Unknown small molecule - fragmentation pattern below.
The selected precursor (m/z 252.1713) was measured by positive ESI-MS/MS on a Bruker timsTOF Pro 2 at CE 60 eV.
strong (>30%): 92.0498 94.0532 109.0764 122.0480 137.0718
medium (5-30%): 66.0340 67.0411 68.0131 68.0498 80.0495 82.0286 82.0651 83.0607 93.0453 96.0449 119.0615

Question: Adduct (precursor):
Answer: [M+H]+
Question: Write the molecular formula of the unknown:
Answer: C13H21N3O2
Question: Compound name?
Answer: [1-(3-ethyl-1-methyl-1H-pyrazole-4-carbonyl)piperidin-2-yl]methanol
Question: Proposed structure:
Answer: CCc1nn(C)cc1C(=O)N1CCCCC1CO
